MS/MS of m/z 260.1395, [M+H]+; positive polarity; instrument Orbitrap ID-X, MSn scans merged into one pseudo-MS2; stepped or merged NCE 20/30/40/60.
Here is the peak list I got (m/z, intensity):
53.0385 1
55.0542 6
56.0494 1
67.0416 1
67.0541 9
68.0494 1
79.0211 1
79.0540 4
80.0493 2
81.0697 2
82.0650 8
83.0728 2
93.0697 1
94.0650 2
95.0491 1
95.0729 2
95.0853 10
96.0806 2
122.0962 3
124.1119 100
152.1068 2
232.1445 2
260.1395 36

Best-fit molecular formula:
C14H17N3O2
Substructure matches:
secondary amine; pyrrolidine; furan
Molecular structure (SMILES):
c1cc(-c2noc(C34CCCCC3NCC4)n2)co1
